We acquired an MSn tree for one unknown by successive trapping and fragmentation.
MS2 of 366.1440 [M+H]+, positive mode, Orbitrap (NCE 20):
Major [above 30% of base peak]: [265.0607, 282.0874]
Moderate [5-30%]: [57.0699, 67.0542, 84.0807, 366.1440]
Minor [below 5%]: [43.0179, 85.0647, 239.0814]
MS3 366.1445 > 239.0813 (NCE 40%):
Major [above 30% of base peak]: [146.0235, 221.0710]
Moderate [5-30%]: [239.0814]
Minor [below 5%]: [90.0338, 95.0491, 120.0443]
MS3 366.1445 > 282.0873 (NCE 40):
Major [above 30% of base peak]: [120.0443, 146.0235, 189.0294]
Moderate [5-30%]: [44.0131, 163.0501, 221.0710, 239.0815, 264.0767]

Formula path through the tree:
C20H20N3O4+ -(C6H9NO2)-> C14H11N2O2+
C20H20N3O4+ -(C5H8O)-> C15H12N3O3+
FORMULA	C20H19N3O4
SMILES	O=C(NC(CO)C1CC1)c1ccc2c(=O)n(-c3ccccc3)c(=O)[nH]c2c1
